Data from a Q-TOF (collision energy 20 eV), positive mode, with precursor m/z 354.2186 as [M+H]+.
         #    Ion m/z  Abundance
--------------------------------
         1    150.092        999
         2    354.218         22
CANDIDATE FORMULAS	C13H29ClFN7O (+2.0 ppm), C21H27N3O2 (+2.8 ppm), C11H25F2N9O2 (+4.0 ppm), C15H32FN3O3S (-10.0 ppm); 31 CHNOPSFCl formulas within 10 ppm
FORMULA	C21H27N3O2
FRAGMENTS	150.092 C9H12NO+
SMILES	COc1cc(C)c(CN2CCN(C(=O)Cc3ccccc3)CC2)c(C)n1
